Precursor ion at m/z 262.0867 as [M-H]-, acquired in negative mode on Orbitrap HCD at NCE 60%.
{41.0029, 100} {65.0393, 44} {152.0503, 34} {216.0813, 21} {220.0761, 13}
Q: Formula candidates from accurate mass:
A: C17H13NO2 (-2.5 ppm), C10H10FN7O (+3.4 ppm), C9H15ClFN5O (-3.6 ppm); 10 CHNOPSFCl formulas within 5 ppm
Q: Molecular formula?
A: C17H13NO2
Q: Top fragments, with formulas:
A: 216.0813 C16H10N-; 152.0503 C11H6N-; 65.0393 C5H5-
Q: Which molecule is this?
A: RV01
Q: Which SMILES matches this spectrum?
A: c1(C=Cc2cc(O)cc(O)c2)ccnc2ccccc12
